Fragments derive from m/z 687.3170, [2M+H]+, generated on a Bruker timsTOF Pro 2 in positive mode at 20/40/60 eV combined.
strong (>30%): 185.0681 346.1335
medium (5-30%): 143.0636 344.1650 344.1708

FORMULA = C18H21N3O4
